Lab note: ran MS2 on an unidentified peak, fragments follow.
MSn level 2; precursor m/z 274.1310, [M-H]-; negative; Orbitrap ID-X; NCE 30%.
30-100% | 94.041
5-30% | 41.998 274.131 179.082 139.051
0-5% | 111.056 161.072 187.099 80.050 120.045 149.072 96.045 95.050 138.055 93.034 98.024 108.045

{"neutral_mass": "275.1382", "precursor_ion": "C13H16N5O2-", "fragments": "179.082 C9H11N2O2-, 161.072 C9H9N2O-, 139.051 C6H7N2O2-, 111.056 C5H7N2O-, 94.041 C4H4N3-", "formula": "C13H17N5O2", "rdbe": "8", "groups": "alcohol", "smiles": "Cc1noc(C2CC(O)C(CNc3cnccn3)C2)n1"}
